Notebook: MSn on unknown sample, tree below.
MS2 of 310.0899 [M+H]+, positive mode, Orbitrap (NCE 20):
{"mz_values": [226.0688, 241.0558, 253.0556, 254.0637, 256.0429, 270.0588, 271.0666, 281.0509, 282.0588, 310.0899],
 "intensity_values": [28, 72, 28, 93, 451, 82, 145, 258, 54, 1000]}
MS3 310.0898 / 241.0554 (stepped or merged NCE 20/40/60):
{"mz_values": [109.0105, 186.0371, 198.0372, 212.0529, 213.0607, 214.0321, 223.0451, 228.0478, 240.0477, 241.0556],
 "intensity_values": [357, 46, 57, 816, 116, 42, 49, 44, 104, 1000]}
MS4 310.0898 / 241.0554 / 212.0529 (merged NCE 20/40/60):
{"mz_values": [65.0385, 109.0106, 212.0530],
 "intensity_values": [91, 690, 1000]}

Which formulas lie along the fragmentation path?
C18H16NO2S+, minus C4H5O gives C14H11NOS+, minus CHO gives C13H10NS+
Formula	C18H15NO2S
Smiles	C#CCOc1ccc(-c2nc3ccccc3s2)cc1OCC
